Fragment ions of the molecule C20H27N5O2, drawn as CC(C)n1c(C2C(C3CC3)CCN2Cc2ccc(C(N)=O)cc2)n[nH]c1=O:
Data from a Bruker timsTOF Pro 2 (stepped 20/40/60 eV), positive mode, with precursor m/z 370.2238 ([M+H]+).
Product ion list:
# mid-size peaks [5-30%]
106.0660 [C7H8N+],370.2245 [C20H28N5O2+]
# big peaks [>30%]
134.0610 [C8H8NO+],243.1507 [C15H19N2O+]
Collision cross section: 191.2
